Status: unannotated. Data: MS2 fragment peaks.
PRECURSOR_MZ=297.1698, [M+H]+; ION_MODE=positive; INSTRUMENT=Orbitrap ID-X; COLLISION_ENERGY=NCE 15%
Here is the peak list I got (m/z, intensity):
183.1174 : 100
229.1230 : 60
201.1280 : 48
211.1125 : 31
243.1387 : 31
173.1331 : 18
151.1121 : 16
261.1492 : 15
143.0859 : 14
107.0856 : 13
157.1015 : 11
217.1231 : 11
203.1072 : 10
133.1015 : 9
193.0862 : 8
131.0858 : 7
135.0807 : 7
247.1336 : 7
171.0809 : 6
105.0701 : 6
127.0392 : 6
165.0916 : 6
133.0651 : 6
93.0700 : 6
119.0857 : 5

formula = C16H24O5
class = Prenol lipids / Sesquiterpenoids
smiles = C=CC1(C)CC(O)C(C(=C)C(=O)OC)C(O)C1C(=C)CO
name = METHYL 2-[4-ETHENYL-2,6-DIHYDROXY-3-(3-HYDROXYPROP-1-EN-2-YL)-4-METHYLCYCLOHEXYL]PROP-2-ENOATE
reported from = Centaurea aspera
